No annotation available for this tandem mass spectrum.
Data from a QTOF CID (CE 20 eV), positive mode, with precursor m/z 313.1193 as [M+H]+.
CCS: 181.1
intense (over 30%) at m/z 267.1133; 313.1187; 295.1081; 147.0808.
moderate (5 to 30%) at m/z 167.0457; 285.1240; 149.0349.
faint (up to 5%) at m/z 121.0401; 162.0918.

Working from [M+H]+: M = 313.1193 - 1.0073 = 312.1120 Da.
My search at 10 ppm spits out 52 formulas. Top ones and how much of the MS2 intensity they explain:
C10H16N8O2S +1.1 ppm, 100%
C17H16N2O4 +3.3 ppm, 100%
C12H17ClN6O2 +6.0 ppm, 100%
Candidate C17H16N2O4 preferred (+3.3 ppm, RDBE 11); candidates such as C10H16N8O2S achieve the same coverage only with more heteroatom kinds.
Sub-formulas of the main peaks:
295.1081 C17H15N2O3+, loss of water (H2O)
285.1240 C16H17N2O3+, loss of carbon monoxide (CO)
267.1133 C16H15N2O2+, loss of formic acid (or H2O + CO) (CH2O2)
167.0457 C7H7N2O3+, loss of C10H10O
147.0808 C10H11O+, loss of C7H6N2O3
The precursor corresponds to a C17H16N2O4 species with structure O=C(NC1CCCOc2ccccc21)c1ccc(C(=O)O)nc1.
